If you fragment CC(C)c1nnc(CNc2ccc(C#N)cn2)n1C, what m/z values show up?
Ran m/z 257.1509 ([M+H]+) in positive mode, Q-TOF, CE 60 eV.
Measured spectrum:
INTENSE (above 30% of base peak): 103.0294	110.0718
MODERATE (5-30%): 76.0181	84.0550	84.0803	94.0654	95.0745	105.0448	122.0716	124.0877	126.1028	132.0563	138.1032
FAINT (below 5%): 75.0108	77.0385	78.0342	80.0496	85.0757	108.0806
